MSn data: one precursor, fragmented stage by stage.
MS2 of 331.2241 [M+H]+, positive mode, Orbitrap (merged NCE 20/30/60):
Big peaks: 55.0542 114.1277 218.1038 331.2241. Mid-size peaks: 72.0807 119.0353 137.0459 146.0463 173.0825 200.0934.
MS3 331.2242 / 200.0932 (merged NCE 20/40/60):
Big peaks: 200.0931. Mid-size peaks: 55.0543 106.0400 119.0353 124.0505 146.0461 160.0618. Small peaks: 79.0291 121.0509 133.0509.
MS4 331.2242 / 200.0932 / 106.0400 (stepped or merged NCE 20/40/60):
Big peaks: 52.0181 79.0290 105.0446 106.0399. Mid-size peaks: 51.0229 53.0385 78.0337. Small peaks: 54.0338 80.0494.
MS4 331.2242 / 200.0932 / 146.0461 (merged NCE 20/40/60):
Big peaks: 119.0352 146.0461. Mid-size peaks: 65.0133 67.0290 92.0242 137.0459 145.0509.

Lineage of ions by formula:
C17H27N6O+, minus C7H17NO gives C10H10N5+, minus C4H6 gives C6H4N5+
Formula: C17H26N6O
Smiles: CC1CC(C)CN(C(C)(C)CNC(=O)c2ncnc3nc[nH]c23)C1
